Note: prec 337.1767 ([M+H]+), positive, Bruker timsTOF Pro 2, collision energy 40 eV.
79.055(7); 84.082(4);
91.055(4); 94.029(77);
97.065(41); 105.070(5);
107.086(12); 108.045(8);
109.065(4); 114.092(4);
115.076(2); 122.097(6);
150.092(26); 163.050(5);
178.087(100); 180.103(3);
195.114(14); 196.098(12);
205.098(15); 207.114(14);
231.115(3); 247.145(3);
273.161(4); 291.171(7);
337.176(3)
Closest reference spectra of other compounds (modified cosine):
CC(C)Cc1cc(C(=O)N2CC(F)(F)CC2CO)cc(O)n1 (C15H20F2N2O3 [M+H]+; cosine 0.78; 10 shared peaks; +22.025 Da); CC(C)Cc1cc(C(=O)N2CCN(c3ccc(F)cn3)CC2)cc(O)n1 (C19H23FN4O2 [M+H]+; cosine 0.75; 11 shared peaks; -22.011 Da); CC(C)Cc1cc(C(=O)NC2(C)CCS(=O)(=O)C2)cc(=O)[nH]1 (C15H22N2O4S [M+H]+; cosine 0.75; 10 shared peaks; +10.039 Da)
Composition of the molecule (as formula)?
C17H24N2O5
For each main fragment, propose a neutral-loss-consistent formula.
207.114 C11H15N2O2+; 205.098 C11H13N2O2+; 195.114 C10H15N2O2+; 178.087 C10H12NO2+; 150.092 C9H12NO+; 108.045 C6H6NO+; 97.065 C6H9O+; 94.029 C5H4NO+
RDB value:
7
Substance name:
2-{[2-hydroxy-6-(2-methylpropyl)pyridin-4-yl]formamido}-2-(oxan-3-yl)acetic acid
2D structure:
CC(C)Cc1cc(C(=O)NC(C(=O)O)C2CCCOC2)cc(O)n1
